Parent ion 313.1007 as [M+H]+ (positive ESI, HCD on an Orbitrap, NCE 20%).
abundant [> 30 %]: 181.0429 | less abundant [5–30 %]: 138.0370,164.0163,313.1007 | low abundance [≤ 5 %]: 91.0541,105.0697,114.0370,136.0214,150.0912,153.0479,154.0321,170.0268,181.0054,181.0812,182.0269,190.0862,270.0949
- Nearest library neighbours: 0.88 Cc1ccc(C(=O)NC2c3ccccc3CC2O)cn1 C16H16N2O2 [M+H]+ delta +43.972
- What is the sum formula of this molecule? C17H16N2O2S
- Fragmentation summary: 181.0429 C8H9N2OS+; 164.0163 C8H6NOS+; 138.0370 C7H8NS+
- Calc. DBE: 11
- Resolved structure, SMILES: Cc1ccc(CC(=O)Nc2cc(-c3ccc(C)s3)no2)cc1
- Chemical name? 2-(4-METHYLPHENYL)-N-[3-(5-METHYLTHIOPHEN-2-YL)-1,2-OXAZOL-5-YL]ACETAMIDE
